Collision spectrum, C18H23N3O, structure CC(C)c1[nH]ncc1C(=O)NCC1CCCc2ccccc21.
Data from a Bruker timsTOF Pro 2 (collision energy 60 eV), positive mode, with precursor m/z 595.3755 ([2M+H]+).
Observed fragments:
116.025 3
117.070 9
137.072 100
145.103 72
298.190 12
CCS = 245.7
